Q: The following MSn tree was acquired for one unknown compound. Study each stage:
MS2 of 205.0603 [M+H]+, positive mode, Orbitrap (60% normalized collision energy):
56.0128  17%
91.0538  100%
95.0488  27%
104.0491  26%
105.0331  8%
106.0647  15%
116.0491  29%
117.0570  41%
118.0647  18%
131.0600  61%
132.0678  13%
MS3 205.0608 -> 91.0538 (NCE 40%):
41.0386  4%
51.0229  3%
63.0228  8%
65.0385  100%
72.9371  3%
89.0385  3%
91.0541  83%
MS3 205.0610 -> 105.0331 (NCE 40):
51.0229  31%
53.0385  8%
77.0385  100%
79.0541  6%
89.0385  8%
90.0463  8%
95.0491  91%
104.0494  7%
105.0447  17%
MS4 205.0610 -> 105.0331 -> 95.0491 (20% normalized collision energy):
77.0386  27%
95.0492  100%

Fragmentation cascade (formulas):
C10H9N2O3+ -(C3H4N2O2)-> C7H5O+
- Chemical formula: C10H8N2O3
- Top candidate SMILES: O=C(O)c1ccc(-n2cc[nH]c2=O)cc1
